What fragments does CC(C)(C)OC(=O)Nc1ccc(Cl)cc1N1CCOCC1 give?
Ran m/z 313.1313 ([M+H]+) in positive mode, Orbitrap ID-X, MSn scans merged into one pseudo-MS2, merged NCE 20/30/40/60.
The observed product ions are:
[114.0103, 0.07],
[117.0571, 0.05],
[119.0602, 0.06],
[127.0181, 0.06],
[132.0680, 0.21],
[141.0212, 0.13],
[153.0212, 0.05],
[167.0369, 0.06],
[168.0448, 0.06],
[169.0526, 0.06],
[213.0788, 1.00],
[257.0684, 0.43]
